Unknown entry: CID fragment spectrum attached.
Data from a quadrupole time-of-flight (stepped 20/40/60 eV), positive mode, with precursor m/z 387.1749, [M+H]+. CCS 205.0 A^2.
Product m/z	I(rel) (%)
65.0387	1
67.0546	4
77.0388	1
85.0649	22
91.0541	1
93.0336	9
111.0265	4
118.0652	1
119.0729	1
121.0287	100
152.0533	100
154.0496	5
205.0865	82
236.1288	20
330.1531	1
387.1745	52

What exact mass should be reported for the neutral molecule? 386.1664. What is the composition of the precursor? C21H27N2O3S+. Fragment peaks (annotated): 205.0865 C12H13O3+; 152.0533 C8H10NS+; 121.0287 C7H5O2+. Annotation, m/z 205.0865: C12H13O3+. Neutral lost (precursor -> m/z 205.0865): C9H14N2S. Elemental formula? C21H26N2O3S. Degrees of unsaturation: 10. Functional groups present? amide; benzene ring; thiazole. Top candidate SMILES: CN(Cc1nc2c(s1)CCCC2)C(=O)c1ccc(OCC2CCCO2)cc1.
